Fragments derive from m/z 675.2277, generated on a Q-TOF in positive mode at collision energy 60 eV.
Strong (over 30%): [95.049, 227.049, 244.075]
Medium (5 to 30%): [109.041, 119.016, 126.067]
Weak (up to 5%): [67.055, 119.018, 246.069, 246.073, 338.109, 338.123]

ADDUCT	[2M+H]+
FORMULA	C15H19N3O4S
FRAGMENTS	244.075 C9H14N3O3S+, 126.067 C5H8N3O+, 119.016 C4H7O2S+, 109.041 C5H5N2O+, 95.049 C6H7O+
SMILES	c1ccoc1CCNC(=O)c1cnn(C2CCS(=O)(=O)C2)c1C
